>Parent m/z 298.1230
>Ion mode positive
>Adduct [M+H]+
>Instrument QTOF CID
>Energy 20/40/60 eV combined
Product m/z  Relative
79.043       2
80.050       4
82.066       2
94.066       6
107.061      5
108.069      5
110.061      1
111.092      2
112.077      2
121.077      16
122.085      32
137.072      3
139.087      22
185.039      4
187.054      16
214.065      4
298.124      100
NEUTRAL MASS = 297.1147
PRECURSOR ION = C13H20N3O3S+
FRAGMENTS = 214.065 C8H12N3O2S+; 187.054 C7H11N2O2S+; 185.039 C7H9N2O2S+; 122.085 C7H10N2+; 121.077 C7H9N2+; 108.069 C6H8N2+; 107.061 C6H7N2+; 94.066 C6H8N+
FORMULA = C13H19N3O3S
RDBE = 6
GROUPS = alcohol; aniline nitrogen; sulfonamide; pyridine; pyrrolidine
SMILES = CN(C)c1ccc(S(=O)(=O)N2CC(O)C3(CC3)C2)cn1
